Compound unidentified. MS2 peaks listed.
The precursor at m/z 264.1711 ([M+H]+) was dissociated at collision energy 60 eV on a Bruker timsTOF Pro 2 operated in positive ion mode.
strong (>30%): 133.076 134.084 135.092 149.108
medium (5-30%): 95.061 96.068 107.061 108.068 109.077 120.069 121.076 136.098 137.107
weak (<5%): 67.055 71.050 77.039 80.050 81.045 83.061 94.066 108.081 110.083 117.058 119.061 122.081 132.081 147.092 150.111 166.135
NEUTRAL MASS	263.1634
PRECURSOR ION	C14H22N3O2+
FORMULA	C14H21N3O2
GROUPS	amide, imidazole
SMILES	Cc1cn2c(n1)C(CNC(=O)C1CCCO1)CCC2
NAME	(2R)-N-({2-methyl-5H,6H,7H,8H-imidazo[1,2-a]pyridin-8-yl}methyl)oxolane-2-carboxamide
